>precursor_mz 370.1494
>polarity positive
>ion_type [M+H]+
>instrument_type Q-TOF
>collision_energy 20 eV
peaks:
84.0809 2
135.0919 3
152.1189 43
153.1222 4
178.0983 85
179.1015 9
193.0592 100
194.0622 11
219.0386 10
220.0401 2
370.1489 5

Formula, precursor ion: C16H19F3N5O2+
What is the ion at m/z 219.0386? C8H6F3N2O2+
Proposed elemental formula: C16H18F3N5O2
Key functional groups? urea, pyridine, piperidine, pyrazole, trifluoromethyl
Top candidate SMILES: O=C(Nc1cccn(CC(F)(F)F)c1=O)N1CCCCC1c1cn[nH]c1
